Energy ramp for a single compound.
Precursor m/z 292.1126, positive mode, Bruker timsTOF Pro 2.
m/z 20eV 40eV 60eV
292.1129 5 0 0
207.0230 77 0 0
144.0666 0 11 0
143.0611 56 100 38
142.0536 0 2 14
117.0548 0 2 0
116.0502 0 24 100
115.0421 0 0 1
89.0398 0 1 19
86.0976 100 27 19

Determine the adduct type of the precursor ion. [M+H]+. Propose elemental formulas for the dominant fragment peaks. 207.0230 C9H7N2O2S+; 143.0611 C9H7N2+; 142.0536 C9H6N2+; 86.0976 C5H12N+. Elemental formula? C14H17N3O2S. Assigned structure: C1CCCN(S(=O)(=O)Nc2cccc3cccnc23)C1.
